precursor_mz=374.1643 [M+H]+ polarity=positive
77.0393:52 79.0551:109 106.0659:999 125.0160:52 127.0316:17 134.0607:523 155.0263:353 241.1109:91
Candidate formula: C20H24ClN3O2
Which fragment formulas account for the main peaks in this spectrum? 155.0263 C8H8ClO+, 134.0607 C8H8NO+, 106.0659 C7H8N+
Groups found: amide; methoxy; tertiary amine; benzene ring; piperazine; aryl chloride
SMILES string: COc1ccc(Cl)cc1CN1CCN(C(=O)c2cc[nH]c2C2CC2)CC1
Library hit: 1-[(5-chloro-2-methoxyphenyl)methyl]-4-(2-cyclopropyl-1H-pyrrole-3-carbonyl)piperazine
Instrument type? Bruker timsTOF Pro 2
Which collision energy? 40 eV
Collision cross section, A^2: 194.7
